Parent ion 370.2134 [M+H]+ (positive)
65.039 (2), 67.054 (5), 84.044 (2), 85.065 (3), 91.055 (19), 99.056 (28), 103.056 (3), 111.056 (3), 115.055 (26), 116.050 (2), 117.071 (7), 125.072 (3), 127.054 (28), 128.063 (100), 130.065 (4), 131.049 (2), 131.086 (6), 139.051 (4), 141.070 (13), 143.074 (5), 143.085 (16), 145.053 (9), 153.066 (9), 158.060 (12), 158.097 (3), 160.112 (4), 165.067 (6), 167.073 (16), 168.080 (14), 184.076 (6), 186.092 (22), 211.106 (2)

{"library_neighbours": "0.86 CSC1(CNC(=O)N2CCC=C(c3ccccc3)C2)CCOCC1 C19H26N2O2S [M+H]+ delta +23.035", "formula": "C21H27N3O3", "fragments": "128.063 C10H8+; 127.054 C10H7+; 99.056 C4H7N2O+", "smiles": "O=C(NC1CCN(C2CCOCC2)C1=O)N1CCC=C(c2ccccc2)C1", "instrument": "Bruker timsTOF Pro 2", "collision_energy": "60 eV", "ccs": "199.9"}
